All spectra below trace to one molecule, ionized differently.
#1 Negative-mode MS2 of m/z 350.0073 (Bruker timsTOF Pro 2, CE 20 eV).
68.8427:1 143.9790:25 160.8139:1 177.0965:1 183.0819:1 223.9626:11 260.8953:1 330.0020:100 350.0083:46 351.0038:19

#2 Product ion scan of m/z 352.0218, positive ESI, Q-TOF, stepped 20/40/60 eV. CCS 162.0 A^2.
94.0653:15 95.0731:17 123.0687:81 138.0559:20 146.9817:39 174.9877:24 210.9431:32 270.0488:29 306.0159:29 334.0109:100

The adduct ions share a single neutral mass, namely 351.0146 from 350.0073 as [M-H]-, 351.0145 from 352.0218 as [M+H]+.
1. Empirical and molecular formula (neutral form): C13H12ClF2NO4S
2. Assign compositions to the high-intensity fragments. from the [M-H]- precursor, 330.0020 C13H10ClFNO4S-
3. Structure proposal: c1cc(Cl)c(S(=O)(=O)N2C3CCC2C(C(=O)O)C3)c(F)c1F
4. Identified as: 7-(6-chloro-2,3-difluorobenzenesulfonyl)-7-azabicyclo[2.2.1]heptane-2-carboxylic acid
